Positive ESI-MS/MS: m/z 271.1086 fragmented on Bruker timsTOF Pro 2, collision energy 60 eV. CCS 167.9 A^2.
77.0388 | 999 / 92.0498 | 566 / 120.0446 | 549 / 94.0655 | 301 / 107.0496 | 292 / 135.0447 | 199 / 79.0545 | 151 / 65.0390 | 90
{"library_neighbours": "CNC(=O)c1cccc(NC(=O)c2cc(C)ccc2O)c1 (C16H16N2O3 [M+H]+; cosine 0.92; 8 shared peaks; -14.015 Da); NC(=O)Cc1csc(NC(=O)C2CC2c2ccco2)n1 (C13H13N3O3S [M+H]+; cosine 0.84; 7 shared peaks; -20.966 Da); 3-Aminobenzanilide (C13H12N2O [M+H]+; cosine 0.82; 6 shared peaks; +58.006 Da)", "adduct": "[M+H]+", "neutral_mass": "270.1004", "formula": "C15H14N2O3", "precursor_ion": "C15H15N2O3+", "smiles": "c1cc(O)c(C(=O)Nc2ccc(C(N)=O)cc2)cc1C", "name": "N-(4-carbamoylphenyl)-2-hydroxy-5-methylbenzamide"}
